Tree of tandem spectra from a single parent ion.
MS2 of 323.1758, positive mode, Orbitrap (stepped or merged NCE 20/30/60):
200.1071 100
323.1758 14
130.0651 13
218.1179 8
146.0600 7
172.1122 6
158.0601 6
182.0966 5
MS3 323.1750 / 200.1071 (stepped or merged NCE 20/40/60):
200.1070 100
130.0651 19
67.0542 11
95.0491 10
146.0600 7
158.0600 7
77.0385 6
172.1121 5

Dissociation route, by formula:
C20H23N2O2+, minus C7H9NO gives C13H14NO+
Give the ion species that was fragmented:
[M+H]+
Molecular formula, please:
C20H22N2O2
Give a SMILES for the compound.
N(C(=O)c1ccccc1N=C1CCCCC1)c1ccccc1OC
